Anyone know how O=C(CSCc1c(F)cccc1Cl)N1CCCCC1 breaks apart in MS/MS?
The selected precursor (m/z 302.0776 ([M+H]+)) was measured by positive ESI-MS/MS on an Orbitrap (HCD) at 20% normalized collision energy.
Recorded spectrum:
62.018 = 0.091 / 86.096 = 0.701 / 143.006 = 0.291 / 302.078 = 1.000
